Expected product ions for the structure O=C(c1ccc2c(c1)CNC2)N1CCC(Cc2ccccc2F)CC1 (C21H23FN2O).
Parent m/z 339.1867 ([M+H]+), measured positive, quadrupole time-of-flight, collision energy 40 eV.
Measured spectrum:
339.188 106 C21H24FN2O+
192.120 20 C12H15FN+
149.077 29 C10H10F+
146.060 999 C9H8NO+
144.045 95 C9H6NO+
135.061 76 C9H8F+
119.050 96 C8H7O+
118.066 127 C8H8N+
117.058 79
109.045 295 C7H6F+
91.055 110
